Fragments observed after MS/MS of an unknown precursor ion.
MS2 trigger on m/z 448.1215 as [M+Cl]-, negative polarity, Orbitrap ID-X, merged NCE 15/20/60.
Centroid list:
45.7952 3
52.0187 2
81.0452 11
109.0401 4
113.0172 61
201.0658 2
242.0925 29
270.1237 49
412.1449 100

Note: [M+Cl]- assumed; M = 448.1215 - 34.9694 = 413.1521 Da.
formula_candidates=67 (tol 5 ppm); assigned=C20H23N5O3S; error=-0.1 ppm; rdbe=12
Main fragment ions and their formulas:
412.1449 C20H22N5O3S-, loss of hydrogen chloride (ClH)
270.1237 C15H16N3O2-, loss of C5H7ClN2OS
242.0925 C13H12N3O2-, loss of C7H11ClN2OS
113.0172 C4H5N2S-, loss of C16H18ClN3O3
81.0452 C4H5N2-, loss of C16H18ClN3O3S
Proposed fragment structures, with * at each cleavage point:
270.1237 *CN1CCC2(CC1)NC(=O)N(Cc1ccccc1)C2=O
113.0172 *Nc1nc(C)cs1
The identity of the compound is Cc1csc(NC(=O)CN2CCC3(CC2)NC(=O)N(Cc2ccccc2)C3=O)n1, formula C20H23N5O3S.
